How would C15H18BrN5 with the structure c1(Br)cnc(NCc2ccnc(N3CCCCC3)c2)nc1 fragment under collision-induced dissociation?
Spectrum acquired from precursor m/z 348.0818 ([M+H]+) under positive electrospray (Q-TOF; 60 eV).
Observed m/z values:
176.1314 | 999
133.0763 | 672
108.0685 | 652
145.0766 | 615
107.0612 | 551
175.1233 | 489
120.0686 | 459
146.0836 | 456
